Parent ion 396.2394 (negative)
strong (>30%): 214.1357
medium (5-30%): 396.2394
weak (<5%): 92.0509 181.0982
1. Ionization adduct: [M-H]-
2. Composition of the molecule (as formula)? C22H31N5O2
3. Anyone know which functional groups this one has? amide; tertiary amine; benzene ring; piperidine; pyrazole
4. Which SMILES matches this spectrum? CNC(=O)C1CCCCN1CC(=O)Nc1cc(C(C)(C)C)nn1-c1ccccc1
5. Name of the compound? 1-{[(3-tert-butyl-1-phenyl-1H-pyrazol-5-yl)carbamoyl]methyl}-N-methylpiperidine-2-carboxamide
6. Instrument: Bruker timsTOF Pro 2
7. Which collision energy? stepped 20/40/60 eV
8. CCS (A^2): 206.7
